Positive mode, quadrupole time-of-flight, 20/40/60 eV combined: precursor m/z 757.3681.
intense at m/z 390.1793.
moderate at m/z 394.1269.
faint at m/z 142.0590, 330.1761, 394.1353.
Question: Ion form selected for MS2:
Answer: [2M+Na]+
Question: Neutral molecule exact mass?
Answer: 367.1896
Question: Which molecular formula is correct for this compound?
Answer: C21H25N3O3
Question: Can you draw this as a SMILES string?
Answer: O=C(NCC1COc2ccccc2O1)N1CCCCCC1c1ccncc1
